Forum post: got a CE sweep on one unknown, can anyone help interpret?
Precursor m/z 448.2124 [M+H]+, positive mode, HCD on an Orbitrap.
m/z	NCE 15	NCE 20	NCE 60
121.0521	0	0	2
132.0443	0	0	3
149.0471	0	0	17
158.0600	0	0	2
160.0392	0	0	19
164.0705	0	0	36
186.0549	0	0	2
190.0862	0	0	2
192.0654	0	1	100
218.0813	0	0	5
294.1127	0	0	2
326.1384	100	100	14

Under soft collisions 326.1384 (C19H20NO4+) leads; under hard collisions 192.0654 (C10H10NO3+) leads.
Which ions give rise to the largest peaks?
326.1384 C19H20NO4+; 192.0654 C10H10NO3+; 164.0705 C9H10NO2+; 160.0392 C9H6NO2+; 149.0471 C8H7NO2+
Formula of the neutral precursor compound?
C27H29NO5
Elucidated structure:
CCOc1ccc(C2C(C(=O)OC)=C(C)NC3=C2C(=O)CC(c2ccc(OC)cc2)C3)cc1
